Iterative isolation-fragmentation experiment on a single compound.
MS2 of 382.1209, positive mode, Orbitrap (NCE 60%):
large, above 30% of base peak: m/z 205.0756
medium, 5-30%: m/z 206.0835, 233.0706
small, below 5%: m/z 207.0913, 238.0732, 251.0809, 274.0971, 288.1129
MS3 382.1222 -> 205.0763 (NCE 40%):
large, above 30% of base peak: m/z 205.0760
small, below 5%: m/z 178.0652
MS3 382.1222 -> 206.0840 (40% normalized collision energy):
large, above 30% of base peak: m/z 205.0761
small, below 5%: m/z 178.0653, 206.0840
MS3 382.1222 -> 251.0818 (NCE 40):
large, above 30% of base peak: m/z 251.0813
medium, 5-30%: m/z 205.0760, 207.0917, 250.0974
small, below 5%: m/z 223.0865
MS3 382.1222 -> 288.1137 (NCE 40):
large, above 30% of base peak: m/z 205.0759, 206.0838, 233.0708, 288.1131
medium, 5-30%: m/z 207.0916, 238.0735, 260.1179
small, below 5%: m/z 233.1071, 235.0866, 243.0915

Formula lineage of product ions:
C20H20N3O3S+ -(C6H11NO3S)-> C14H9N2+
C20H20N3O3S+ -(C2H6O2S)-> C18H14N3O+
Which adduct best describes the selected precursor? [M+H]+
What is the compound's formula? C20H19N3O3S
Structure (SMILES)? CSCCC(NC(=O)c1cc(-c2ccccn2)nc2ccccc12)C(=O)O
